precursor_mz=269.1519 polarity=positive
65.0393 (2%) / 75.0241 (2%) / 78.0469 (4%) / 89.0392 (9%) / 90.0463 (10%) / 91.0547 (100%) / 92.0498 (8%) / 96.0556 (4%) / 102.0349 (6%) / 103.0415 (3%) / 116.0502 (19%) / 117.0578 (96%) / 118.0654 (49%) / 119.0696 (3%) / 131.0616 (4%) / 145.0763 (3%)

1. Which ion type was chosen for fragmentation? [M+H]+
2. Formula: C14H16N6
3. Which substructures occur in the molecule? benzene ring; pyrazole
4. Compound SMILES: Cc1cc(CNc2ccnn2C)ccc1-n1cncn1
5. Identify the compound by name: 1-methyl-N-{[3-methyl-4-(1H-1,2,4-triazol-1-yl)phenyl]methyl}-1H-pyrazol-5-amine
6. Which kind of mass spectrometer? Bruker timsTOF Pro 2
7. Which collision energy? 60 eV
8. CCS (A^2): 173.5
